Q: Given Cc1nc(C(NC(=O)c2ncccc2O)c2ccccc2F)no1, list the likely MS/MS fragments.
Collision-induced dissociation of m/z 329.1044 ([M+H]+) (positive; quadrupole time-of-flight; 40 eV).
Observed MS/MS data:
minor [up to 5%]	176.039 [C9H5FN2O+]	148.044 [C8H5FN2+]
intermediate [5 to 30%]	191.062 [C10H8FN2O+]	122.040 [C7H5FN+]	122.024 [C6H4NO2+]	120.037	95.029 [C6H4F+]	94.029 [C5H4NO+]
dominant [over 30%]	150.035 [C8H5FNO+]	149.051 [C8H6FN2+]	124.056 [C7H7FN+]
